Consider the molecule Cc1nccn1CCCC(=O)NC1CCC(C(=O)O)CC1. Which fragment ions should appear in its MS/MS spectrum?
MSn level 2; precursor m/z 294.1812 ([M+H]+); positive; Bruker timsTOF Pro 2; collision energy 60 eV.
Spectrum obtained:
Intense (over 30%): m/z 79.0550 [C6H7+]; 81.0705 [C6H9+]; 86.0607 [C4H8NO+]
Moderate (5 to 30%): m/z 77.0391 [C6H5+]
Faint (up to 5%): m/z 83.0612 [C4H7N2+]; 87.0449 [C4H7O2+]; 126.0918 [C7H12NO+]
